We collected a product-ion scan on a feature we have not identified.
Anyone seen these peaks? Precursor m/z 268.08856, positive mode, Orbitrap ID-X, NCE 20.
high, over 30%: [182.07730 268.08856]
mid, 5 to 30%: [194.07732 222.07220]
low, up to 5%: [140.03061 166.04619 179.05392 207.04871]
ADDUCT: [M+H]+
FORMULA: C12H11F2N3O2
SMILES: CC(C)c1c(C(=O)O)nnn1-c1ccc(F)cc1F
NAME: 1-(2,4-difluorophenyl)-5-(propan-2-yl)-1H-1,2,3-triazole-4-carboxylic acid
